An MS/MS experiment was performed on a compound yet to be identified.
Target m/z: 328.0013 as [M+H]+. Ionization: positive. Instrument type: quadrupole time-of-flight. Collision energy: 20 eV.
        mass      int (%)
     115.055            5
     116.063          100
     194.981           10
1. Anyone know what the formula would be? C13H14BrNO2S
2. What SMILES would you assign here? c1cccc(C2CC2S(=O)(=O)N(C)CC#C)c1Br
3. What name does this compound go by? rac-(1R,2S)-2-(2-bromophenyl)-N-methyl-N-(prop-2-yn-1-yl)cyclopropane-1-sulfonamide
